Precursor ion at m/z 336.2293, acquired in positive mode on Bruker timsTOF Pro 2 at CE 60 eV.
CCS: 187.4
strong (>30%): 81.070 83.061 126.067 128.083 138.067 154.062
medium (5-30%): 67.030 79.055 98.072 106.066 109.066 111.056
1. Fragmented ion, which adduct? [M+H]+
2. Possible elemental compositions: C18H29N3O3 (+3.4 ppm), C16H31F2N3S (+4.0 ppm), C18H29F4N (-4.7 ppm), C11H26FN9O2 (+8.0 ppm), C18H32ClF2N (+8.6 ppm); 16 CHNOPSFCl formulas within 10 ppm
3. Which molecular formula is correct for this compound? C18H29N3O3
4. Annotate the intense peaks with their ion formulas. 138.067 C6H8N3O+, 126.067 C5H8N3O+, 83.061 C4H7N2+
5. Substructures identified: amide; alcohol; pyrazole
6. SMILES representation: Cc1c(NC(=O)C(C)(O)C2CCC2)c(=O)n(C2CCCCC2)n1C
